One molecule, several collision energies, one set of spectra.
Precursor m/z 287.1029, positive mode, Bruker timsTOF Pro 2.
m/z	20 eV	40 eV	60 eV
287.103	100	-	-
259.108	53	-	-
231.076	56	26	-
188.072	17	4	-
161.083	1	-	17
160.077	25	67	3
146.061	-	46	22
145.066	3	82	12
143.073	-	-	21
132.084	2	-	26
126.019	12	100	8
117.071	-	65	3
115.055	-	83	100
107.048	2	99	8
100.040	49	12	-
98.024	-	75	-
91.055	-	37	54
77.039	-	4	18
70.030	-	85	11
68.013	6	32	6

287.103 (C15H15N2O4+) dominates at low energy and 115.055 (C9H7+) at high energy.
Question: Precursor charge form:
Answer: [M+H-H2O]+
Question: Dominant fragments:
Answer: 259.108 C14H15N2O3+; 231.076 C12H11N2O3+; 188.072 C11H10NO2+; 160.077 C10H10NO+; 146.061 C9H8NO+; 145.066 C10H9O+; 143.073 C10H9N+; 126.019 C5H4NO3+
Question: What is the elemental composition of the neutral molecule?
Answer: C15H16N2O5
Question: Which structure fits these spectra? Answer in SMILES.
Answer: COc1cc(C(=O)Nc2ccc(CC(C)C(=O)O)cc2)on1
